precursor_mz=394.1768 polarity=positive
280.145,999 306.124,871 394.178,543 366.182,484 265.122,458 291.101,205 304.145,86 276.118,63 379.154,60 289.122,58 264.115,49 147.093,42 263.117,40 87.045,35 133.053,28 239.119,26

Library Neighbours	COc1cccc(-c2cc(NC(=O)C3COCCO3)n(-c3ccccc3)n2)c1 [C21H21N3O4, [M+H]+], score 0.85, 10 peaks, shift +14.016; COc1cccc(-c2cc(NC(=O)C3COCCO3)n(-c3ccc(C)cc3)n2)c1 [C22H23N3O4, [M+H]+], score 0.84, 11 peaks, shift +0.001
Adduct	[M+H]+
Candidate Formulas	C22H23N3O4 (+1.7 ppm), C14H25ClF5N5 (-6.0 ppm), C15H28FN5O2S2 (+6.8 ppm), C13H26F3N3O7 (-7.0 ppm); 101 CHNOPSFCl formulas within 10 ppm
Formula	C22H23N3O4
Fragments	379.154 C21H21N3O4+, 366.182 C21H24N3O3+, 306.124 C18H16N3O2+, 304.145 C19H18N3O+, 280.145 C17H18N3O+
Smiles	COc1ccccc1-c1cc(NC(=O)C2COCCO2)n(-c2ccc(C)cc2)n1
Name	N-[3-(2-methoxyphenyl)-1-(4-methylphenyl)-1H-pyrazol-5-yl]-1,4-dioxane-2-carboxamide
Instrument	Bruker timsTOF Pro 2
Collision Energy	40 eV
Ccs	198.5
